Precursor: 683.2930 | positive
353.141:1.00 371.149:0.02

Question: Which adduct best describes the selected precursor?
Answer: [2M+Na]+
Question: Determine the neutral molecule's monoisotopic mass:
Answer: 330.1514
Question: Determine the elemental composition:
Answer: C17H22N4OS
Question: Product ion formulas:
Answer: 353.141 C17H22N4NaOS+
Question: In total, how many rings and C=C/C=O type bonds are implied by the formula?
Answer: 9
Question: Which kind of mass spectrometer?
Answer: Bruker timsTOF Pro 2
Question: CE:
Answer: 40 eV
Question: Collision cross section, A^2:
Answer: 270.7
